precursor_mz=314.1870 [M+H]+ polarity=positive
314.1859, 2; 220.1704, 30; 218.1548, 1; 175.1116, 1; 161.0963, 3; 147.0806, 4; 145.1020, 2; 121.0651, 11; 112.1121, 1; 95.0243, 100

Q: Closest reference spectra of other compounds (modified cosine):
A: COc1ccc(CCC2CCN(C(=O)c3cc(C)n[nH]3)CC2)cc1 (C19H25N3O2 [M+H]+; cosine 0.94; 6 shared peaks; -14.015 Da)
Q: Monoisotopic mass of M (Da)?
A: 313.1790
Q: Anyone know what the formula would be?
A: C18H23N3O2
Q: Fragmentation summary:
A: 220.1704 C14H22NO+; 147.0806 C10H11O+; 121.0651 C8H9O+; 95.0243 C4H3N2O+
Q: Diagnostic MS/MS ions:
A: 121.0651 = methoxybenzyl
Q: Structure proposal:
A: COc1ccc(CCC2CCN(C(=O)c3cc[nH]n3)CC2)cc1
Q: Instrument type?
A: Bruker timsTOF Pro 2
Q: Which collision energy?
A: 40 eV
Q: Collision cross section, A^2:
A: 181.3
